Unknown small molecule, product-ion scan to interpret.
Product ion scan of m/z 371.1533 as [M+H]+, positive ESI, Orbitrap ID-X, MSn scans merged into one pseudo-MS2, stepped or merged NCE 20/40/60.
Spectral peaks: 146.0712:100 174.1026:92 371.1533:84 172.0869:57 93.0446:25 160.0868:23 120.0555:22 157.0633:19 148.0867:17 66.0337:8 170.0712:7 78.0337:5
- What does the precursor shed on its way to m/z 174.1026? C9H11NO2S
- Deduce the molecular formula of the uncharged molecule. C19H22N4O2S
- How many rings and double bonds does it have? 11
- Write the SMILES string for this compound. CCn1c(C2CCN(S(=O)(=O)c3cccc(C)c3)C2)nc2cccnc21
- Name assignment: 3-{3-ETHYL-3H-IMIDAZO[4,5-B]PYRIDIN-2-YL}-1-(3-METHYLBENZENESULFONYL)PYRROLIDINE
